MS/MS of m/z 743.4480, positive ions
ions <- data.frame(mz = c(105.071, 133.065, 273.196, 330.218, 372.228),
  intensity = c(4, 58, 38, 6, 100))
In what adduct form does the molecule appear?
[2M+H]+
Exact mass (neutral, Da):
371.2209
What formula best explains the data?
C21H29N3O3
Proposed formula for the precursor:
C42H59N6O6+
Peak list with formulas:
372.228 C21H30N3O3+, 273.196 C17H25N2O+, 133.065 C9H9O+
Rings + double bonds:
9
Proposed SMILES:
CC(=O)NCC(=O)N1CCCC2CN(C(=O)c3cccc(C)c3C)CCC21
Instrument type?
Bruker timsTOF Pro 2
Which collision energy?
20/40/60 eV combined
CCS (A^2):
277.6
